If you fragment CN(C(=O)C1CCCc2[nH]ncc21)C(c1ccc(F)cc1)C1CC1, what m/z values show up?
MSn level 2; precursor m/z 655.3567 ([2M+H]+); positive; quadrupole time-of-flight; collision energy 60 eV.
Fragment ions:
mass: 180.117 149.077 129.070 121.077 109.045
relative abundance: 11.5 100.0 4.9 17.5 11.4
